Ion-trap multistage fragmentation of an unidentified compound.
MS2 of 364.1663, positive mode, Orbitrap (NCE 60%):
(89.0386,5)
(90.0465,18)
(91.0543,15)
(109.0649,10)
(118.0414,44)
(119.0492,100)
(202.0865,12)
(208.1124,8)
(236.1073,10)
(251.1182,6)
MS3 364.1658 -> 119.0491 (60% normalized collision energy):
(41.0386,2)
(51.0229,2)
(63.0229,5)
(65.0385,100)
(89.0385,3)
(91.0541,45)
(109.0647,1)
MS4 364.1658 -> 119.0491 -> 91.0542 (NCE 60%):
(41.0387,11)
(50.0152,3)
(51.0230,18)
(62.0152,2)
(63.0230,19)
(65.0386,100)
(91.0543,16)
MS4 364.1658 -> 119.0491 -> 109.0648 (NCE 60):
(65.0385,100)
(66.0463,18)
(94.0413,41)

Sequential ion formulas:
C21H22N3O3+ -(C13H15N3O2)-> C8H7O+ -(CO)-> C7H7+
Adduct: [M+H]+
Formula: C21H21N3O3
Smiles: c1cc(C(=O)Nc2ccc3c(c2)C(=O)NCC3)ccc1CN1CCCC1=O
